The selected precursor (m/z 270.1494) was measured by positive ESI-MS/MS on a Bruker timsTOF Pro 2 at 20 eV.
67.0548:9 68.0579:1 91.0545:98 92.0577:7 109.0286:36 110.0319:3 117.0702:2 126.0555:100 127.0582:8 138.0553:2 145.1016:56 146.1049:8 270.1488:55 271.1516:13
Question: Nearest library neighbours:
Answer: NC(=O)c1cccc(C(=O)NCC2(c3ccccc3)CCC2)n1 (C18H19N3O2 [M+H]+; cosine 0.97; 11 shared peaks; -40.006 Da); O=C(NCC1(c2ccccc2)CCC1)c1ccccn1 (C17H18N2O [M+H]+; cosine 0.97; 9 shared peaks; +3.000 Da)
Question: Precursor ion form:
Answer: [M+H]+
Question: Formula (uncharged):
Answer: C17H19NO2
Question: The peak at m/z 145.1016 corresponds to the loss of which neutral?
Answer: C6H7NO2
Question: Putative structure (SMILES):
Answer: Cc1ccoc1C(=O)NCC1(c2ccccc2)CCC1
